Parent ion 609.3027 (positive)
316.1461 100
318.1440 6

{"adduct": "[2M+Na]+", "formula": "C15H23N3OS", "fragments": "316.1461 C15H23N3NaOS+", "instrument": "Bruker timsTOF Pro 2", "collision_energy": "20 eV", "ccs": "241.2"}
